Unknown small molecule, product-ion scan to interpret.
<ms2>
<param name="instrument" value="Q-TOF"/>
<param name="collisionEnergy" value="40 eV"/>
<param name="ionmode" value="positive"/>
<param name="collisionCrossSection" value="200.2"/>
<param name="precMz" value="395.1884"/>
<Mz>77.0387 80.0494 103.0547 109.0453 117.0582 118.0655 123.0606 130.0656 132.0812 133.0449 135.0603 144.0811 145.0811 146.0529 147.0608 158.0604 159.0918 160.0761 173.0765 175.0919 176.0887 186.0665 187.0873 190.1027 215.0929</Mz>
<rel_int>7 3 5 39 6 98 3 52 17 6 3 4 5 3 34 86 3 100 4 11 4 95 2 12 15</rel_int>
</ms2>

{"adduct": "[M+H]+", "formula": "C22H23FN4O2", "smiles": "Cc1c(C(=O)N2CCC(O)(Cc3cccc(F)c3)CC2)nnn1-c1ccccc1"}
